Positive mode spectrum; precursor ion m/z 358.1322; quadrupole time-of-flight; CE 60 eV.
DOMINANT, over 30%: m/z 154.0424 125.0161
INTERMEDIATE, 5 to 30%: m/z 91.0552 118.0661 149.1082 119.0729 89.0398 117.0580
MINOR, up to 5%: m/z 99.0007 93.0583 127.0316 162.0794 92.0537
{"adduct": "[M+H]+", "neutral_mass": "357.1244", "formula": "C19H20ClN3O2", "fragments": "154.0424 C8H9ClN+, 125.0161 C7H6Cl+, 119.0729 C8H9N+, 118.0661 C8H8N+, 91.0552 C7H7+", "smiles": "Cc1c(Cl)cccc1NCC(=O)N1c2ccccc2NC(=O)C1(C)C"}
